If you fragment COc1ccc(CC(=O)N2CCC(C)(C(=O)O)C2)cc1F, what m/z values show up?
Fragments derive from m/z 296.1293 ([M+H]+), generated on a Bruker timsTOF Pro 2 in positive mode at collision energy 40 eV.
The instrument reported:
BEGIN PEAKS
77.0393=20
84.0814=298
105.0341=38
112.0763=110
130.0871=66
139.0560=1000
END PEAKS
